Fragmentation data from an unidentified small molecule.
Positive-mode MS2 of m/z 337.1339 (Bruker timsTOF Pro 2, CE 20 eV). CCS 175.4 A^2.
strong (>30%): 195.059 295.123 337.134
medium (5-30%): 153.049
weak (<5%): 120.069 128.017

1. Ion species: [M+H]+
2. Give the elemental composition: C15H20N4O3S
3. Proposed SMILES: CC(=O)N(c1nc(Cn2c(C(C)(C)C)noc2=O)cs1)C1CC1
